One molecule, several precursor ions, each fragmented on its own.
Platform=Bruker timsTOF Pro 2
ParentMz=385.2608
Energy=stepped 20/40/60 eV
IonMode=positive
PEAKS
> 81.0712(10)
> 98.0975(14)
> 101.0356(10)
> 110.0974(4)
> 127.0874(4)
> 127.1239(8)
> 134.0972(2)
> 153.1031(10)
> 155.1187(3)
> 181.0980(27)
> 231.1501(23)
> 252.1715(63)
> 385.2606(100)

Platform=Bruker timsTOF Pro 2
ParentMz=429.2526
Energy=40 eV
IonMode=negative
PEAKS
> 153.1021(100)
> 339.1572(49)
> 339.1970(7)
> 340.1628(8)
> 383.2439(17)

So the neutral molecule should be 384.2535 from 385.2608 as [M+H]+, 384.2544 from 429.2526 as [M+HCOO]-.
- Molecular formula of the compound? C22H32N4O2
- Main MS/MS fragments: from the [M+H]+ precursor, 252.1715 C13H22N3O2+; 231.1501 C14H19N2O+; 181.0980 C9H13N2O2+; 153.1031 C8H13N2O+; 98.0975 C6H12N+
- Identify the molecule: 3-oxo-N-[2-(1,2,3,4-tetrahydroisoquinolin-2-yl)butyl]-decahydroquinoxaline-1-carboxamide
- Annotation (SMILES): c1ccc2c(c1)CCN(C(CC)CNC(=O)N1CC(=O)NC3CCCCC31)C2
